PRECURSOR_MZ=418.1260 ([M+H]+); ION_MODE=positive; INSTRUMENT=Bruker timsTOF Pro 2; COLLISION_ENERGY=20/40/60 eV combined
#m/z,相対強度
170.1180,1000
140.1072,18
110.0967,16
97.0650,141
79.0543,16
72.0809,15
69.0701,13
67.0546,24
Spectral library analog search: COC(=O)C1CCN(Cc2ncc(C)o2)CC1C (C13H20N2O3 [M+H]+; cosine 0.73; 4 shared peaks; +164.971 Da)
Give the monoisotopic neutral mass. 417.1179
Q: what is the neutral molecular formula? C17H19ClF3N5O2
IHD? 9
SMILES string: FC(F)(F)c1cc(Cl)ccc1-n1nnnc1CN1CCOC2(CCOCC2)C1
